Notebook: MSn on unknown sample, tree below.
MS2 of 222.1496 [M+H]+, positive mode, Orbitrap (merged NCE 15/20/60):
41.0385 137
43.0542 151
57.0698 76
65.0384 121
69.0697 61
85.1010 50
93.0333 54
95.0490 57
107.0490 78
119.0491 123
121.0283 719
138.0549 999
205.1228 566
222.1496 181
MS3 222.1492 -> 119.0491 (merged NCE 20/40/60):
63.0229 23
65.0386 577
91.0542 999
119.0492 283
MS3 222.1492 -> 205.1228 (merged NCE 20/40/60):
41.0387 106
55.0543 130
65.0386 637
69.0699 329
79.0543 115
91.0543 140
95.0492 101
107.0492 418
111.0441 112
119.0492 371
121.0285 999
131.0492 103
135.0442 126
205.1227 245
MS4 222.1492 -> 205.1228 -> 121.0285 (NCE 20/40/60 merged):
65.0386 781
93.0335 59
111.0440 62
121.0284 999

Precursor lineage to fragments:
C13H20NO2+ -(C5H13NO)-> C8H7O+
C13H20NO2+ -(H3N)-> C13H17O2+ -(C6H12)-> C7H5O2+
1. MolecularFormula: C13H19NO2
2. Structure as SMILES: CCCCCCOc1ccccc1C(N)=O
3. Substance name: exalamide
